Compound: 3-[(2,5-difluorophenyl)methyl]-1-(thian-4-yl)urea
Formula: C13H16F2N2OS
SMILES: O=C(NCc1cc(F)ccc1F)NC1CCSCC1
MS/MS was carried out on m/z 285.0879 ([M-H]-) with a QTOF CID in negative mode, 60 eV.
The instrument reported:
x = np.array([73.0074, 93.0147, 113.0204, 148.0193])
ab = np.array([36, 100, 22, 4])
